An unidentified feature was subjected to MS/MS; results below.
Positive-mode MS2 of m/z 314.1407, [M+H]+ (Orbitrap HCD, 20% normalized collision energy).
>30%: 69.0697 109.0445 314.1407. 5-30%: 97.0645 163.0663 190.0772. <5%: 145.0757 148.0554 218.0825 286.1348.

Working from [M+H]+: M = 314.1407 - 1.0073 = 313.1334 Da.
Note: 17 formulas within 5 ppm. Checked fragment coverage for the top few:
C16H24FNS2 0.0 ppm, 75%
C16H16FN5O -1.5 ppm, 99%
C11H16F5N5 +2.7 ppm, 74%
C15H20FNO5 +2.8 ppm, 80%
C16H16FN5O was retained as the molecular formula: -1.5 ppm, RDBE 11, best fragment agreement.
Key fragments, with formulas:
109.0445 C7H6F+, loss of C9H11N5O; fluorobenzyl
69.0697 C5H9+, loss of C11H8FN5O
Cleavage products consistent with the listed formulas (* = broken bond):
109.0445 *Cc1cccc(F)c1
69.0697 *C1CCCC1
Annotated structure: 5-CYCLOPENTYL-3-{1-[(3-FLUOROPHENYL)METHYL]-1H-1,2,3-TRIAZOL-4-YL}-1,2,4-OXADIAZOLE (C16H16FN5O), Fc1cccc(Cn2cc(-c3noc(C4CCCC4)n3)nn2)c1
